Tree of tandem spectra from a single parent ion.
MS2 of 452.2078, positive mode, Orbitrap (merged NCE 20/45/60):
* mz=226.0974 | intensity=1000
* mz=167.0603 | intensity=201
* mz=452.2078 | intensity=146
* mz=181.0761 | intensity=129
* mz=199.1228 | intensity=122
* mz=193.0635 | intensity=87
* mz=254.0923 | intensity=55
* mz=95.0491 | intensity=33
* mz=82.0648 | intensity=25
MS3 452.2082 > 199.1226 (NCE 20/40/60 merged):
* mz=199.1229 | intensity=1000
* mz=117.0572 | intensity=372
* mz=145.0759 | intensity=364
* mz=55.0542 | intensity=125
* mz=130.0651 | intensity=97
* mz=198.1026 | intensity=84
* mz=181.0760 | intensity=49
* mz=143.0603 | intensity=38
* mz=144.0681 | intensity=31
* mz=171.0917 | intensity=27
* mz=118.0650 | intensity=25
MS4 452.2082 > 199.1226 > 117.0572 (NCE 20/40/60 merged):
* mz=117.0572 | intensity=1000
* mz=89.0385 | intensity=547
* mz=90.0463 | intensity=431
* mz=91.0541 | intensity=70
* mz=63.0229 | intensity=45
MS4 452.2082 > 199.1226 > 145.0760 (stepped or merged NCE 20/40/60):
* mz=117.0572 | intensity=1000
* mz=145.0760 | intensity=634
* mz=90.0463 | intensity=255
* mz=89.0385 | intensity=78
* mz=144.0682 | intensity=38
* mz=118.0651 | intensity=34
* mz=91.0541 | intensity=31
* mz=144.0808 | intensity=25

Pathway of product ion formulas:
C27H26N5O2+ -(C14H11N3O2)-> C13H15N2+ -(C5H8N)-> C8H7N+
C27H26N5O2+ -(C14H11N3O2)-> C13H15N2+ -(C4H6)-> C9H9N2+
Question: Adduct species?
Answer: [M+H]+
Question: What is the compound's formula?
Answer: C27H25N5O2
Question: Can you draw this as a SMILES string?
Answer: Cc1nn(-c2ccccc2)c2nc(C(=O)N3CCC(C4C(=O)Nc5ccccc54)CC3)ccc12
